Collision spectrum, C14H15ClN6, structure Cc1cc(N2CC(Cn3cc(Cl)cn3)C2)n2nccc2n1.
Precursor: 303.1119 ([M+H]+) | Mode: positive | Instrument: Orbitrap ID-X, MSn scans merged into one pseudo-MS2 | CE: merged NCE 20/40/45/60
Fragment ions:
strong (>30%): 155.0369 [C7H8ClN2+] 161.0821 [C8H9N4+] 303.1121 [C14H16ClN6+]
medium (5-30%): 66.0337 [C4H4N+] 67.0290 [C3H3N2+] 115.0056 [C4H4ClN2+] 160.0869 [C9H10N3+] 201.1135 [C11H13N4+]
weak (<5%): 42.0338 [C2H4N+] 52.0181 [C3H2N+] 54.0338 [C3H4N+] 87.9947 108.0555 119.0603 [C7H7N2+] 132.0556 [C7H6N3+] 134.0712 [C7H8N3+]
